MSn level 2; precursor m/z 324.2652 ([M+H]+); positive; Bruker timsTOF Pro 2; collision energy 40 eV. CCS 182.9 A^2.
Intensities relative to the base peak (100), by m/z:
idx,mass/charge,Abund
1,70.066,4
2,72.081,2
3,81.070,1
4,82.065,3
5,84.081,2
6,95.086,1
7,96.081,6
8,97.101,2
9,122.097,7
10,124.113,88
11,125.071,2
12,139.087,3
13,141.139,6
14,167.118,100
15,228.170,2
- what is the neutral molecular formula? C18H33N3O2
- Which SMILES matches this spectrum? O=C(NCCOC1CCCCCC1)NC1CCN(C2CC2)CC1
- Putative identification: 1-[2-(cycloheptyloxy)ethyl]-3-(1-cyclopropylpiperidin-4-yl)urea
